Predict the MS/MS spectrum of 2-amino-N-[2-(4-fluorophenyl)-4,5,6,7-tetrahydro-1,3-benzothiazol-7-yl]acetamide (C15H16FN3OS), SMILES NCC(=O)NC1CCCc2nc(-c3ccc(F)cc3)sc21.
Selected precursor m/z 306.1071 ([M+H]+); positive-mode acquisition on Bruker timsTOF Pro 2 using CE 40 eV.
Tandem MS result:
TALL, >30%: 232.0600. MEDIUM, 5-30%: 111.0273,122.0411,139.0022,231.0407,259.0712,261.0860,306.1093.
Ion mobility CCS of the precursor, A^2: 171.3
